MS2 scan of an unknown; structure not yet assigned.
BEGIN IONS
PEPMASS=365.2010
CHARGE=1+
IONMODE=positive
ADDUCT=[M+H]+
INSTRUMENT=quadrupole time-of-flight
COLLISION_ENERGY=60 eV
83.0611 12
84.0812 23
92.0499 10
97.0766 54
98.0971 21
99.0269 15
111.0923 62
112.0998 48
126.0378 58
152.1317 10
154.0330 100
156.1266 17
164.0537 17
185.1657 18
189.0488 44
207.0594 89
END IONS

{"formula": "C18H28N4O2S", "smiles": "C(C)(C)(O)CN1CCN(C(C)c2nc3sc(C)c(C)c3c(=O)[nH]2)CC1", "name": "2-{1-[4-(2-hydroxy-2-methylpropyl)piperazin-1-yl]ethyl}-5,6-dimethyl-3H,4H-thieno[2,3-d]pyrimidin-4-one"}
